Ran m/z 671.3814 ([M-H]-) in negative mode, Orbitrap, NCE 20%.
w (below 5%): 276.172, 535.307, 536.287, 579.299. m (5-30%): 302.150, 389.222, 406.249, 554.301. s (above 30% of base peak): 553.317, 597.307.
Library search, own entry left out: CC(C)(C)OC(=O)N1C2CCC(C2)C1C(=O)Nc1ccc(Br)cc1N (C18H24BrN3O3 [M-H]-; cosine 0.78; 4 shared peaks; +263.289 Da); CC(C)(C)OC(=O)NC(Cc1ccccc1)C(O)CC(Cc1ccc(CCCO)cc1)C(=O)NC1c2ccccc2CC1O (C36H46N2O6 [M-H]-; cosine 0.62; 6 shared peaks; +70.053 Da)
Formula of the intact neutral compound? C39H52N4O6
Peak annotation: 597.307 C35H41N4O5-; 553.317 C34H41N4O3-; 406.249 C25H32N3O2-
Structural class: Hybrid peptides
Deduced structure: CC(C)CC(NC(=O)C(Cc1ccccc1)CC(O)C(Cc1ccccc1)NC(=O)OC(C)(C)C)C(=O)NC(Cc1ccccc1)C(N)=O
